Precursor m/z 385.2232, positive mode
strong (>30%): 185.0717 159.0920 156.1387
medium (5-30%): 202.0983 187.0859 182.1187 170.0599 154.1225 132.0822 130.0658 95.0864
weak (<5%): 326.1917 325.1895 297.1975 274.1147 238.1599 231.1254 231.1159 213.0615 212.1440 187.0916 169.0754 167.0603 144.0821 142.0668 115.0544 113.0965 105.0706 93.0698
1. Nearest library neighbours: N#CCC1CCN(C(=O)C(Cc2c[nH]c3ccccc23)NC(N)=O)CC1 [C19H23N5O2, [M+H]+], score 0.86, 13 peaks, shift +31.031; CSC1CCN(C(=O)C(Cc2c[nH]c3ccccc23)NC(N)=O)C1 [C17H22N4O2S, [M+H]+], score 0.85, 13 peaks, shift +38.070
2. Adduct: [M+H]+
3. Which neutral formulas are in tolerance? C21H28N4O3 (-0.6 ppm), C21H36O2S2 (+0.7 ppm), C19H33N2O4P (-4.9 ppm), C17H24N10O (+6.4 ppm), C17H34ClFN2O4 (-8.3 ppm); 60 CHNOPSFCl formulas within 10 ppm
4. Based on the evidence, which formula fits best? C21H28N4O3
5. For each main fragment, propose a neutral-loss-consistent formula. 187.0859 C11H11N2O+; 185.0717 C11H9N2O+; 170.0599 C11H8NO+; 159.0920 C10H11N2+; 156.1387 C9H18NO+; 132.0822 C9H10N+; 130.0658 C9H8N+; 95.0864 C7H11+
6. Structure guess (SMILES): O=C(C(Cc1c[nH]c2ccccc12)NC(N)=O)N1CCOC2(CCCCC2)C1
7. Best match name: [3-(1H-indol-3-yl)-1-{1-oxa-4-azaspiro[5.5]undecan-4-yl}-1-oxopropan-2-yl]urea
8. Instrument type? Bruker timsTOF Pro 2
9. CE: 40 eV
10. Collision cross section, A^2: 272.8
